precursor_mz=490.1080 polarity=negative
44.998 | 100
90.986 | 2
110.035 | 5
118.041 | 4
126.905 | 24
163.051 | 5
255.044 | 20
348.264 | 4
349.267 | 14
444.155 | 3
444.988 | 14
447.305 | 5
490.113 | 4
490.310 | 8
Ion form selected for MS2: [M+HCOO]-
State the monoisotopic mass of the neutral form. 445.1108
Formula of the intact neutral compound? C21H20FN3O5S
Peak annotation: 255.044 C10H11N2O4S-, 163.051 C8H7N2O2-
Deduced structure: Cc1onc(-c2ccc(F)cc2)c1COc1ccc(C(=O)N2CCS(=O)(=O)CC2)cn1
Exam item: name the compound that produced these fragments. Basmisanil
MS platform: Orbitrap ID-X
Energy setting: merged NCE 15/20/60
